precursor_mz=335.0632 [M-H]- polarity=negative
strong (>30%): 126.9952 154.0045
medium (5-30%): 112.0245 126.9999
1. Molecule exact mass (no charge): 336.0699
2. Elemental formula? C16H17ClN2O2S
3. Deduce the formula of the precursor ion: C16H16ClN2O2S-
4. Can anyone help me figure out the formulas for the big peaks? 126.9952 C6H4ClO-, 112.0245 C5H6NS-
5. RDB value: 9
6. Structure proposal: O=C(NCc1ccsc1)NC1CCCOc2cc(Cl)ccc21
7. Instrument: Bruker timsTOF Pro 2
8. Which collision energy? 60 eV
9. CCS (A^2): 179.6
